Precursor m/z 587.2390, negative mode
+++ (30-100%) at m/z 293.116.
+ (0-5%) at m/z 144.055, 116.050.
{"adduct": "[2M-H]-", "neutral_mass": "294.1229", "formula": "C15H14N6O", "precursor_ion": "C30H27N12O2-", "fragments": "293.116 C15H13N6O-", "name": "4-phenyl-1-[1-(1H-pyrazole-3-carbonyl)azetidin-3-yl]-1H-1,2,3-triazole", "smiles": "O=C(c1cc[nH]n1)N1CC(n2cc(-c3ccccc3)nn2)C1", "instrument": "Bruker timsTOF Pro 2", "collision_energy": "20 eV", "ccs": "250.7"}
